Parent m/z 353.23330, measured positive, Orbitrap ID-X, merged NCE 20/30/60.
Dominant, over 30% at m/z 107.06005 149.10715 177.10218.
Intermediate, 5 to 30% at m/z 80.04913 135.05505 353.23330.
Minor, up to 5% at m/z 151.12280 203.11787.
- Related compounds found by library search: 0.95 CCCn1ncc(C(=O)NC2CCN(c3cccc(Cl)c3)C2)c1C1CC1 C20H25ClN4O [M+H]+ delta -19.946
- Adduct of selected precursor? [M+H]+
- Formula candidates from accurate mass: C11H26F2N10O (+0.3 ppm), C21H28N4O (-0.8 ppm), C13H30ClFN8 (-1.6 ppm), C20H32O5 (+3.0 ppm), C18H29FN4O2 (-4.1 ppm); 12 CHNOPSFCl formulas within 5 ppm
- Give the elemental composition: C21H28N4O
- Assign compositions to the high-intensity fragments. 177.10218 C10H13N2O+; 149.10715 C9H13N2+; 135.05505 C7H7N2O+; 107.06005 C6H7N2+; 80.04913 C5H6N+
- SMILES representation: CCCn1ncc(C(=O)NCC2CCN(c3ccccc3)C2)c1C1CC1
